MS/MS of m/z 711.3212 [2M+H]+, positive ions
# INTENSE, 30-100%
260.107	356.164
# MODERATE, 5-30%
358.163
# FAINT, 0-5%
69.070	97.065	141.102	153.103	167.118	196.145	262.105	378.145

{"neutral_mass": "355.1566", "formula": "C16H25N3O4S", "precursor_ion": "C32H51N6O8S2+", "fragments": "356.164 C16H26N3O4S+, 97.065 C6H9O+, 69.070 C5H9+", "smiles": "CC(C)c1cc(CNS(=O)(=O)C2CN(C(=O)C3CCCC3)C2)on1", "instrument": "Bruker timsTOF Pro 2", "collision_energy": "stepped 20/40/60 eV", "ccs": "262.4"}
